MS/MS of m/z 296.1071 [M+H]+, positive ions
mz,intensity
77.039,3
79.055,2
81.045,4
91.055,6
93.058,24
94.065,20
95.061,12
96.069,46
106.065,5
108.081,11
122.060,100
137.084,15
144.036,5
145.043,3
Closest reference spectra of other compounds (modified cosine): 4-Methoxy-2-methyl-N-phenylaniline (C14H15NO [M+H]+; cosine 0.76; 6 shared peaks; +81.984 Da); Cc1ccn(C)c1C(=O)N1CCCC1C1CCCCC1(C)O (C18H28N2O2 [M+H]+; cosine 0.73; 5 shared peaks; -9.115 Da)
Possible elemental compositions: C7H16F3N3O6 (+2.4 ppm), C13H17N3O3S (+2.6 ppm), C11H19F2N3S2 (+3.3 ppm); 34 CHNOPSFCl formulas within 10 ppm
Composition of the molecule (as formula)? C13H17N3O3S
Major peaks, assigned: 137.084 C8H11NO+; 122.060 C7H8NO+; 108.081 C7H10N+; 96.069 C5H8N2+; 95.061 C5H7N2+; 94.065 C6H8N+; 93.058 C6H7N+; 91.055 C7H7+
Are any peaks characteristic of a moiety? 77.039 = phenyl
Structure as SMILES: COc1ccc(C)cc1NS(=O)(=O)c1cn(C)nc1C
Which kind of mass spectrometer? Bruker timsTOF Pro 2
Which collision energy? 40 eV
Collision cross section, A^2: 166.4
